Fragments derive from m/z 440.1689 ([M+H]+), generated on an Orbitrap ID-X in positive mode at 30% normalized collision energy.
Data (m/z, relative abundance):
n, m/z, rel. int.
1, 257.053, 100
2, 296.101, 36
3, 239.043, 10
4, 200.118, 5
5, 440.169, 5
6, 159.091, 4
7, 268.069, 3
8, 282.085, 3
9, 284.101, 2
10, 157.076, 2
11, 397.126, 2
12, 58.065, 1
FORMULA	C23H20F3N5O
GROUPS	amide, aniline nitrogen, nitrile, benzene ring, pyrazole, trifluoromethyl
SMILES	N#Cc1ccc(N2CCCN(C(=O)c3ccn(-c4cccc(C(F)(F)F)c4)n3)CC2)cc1
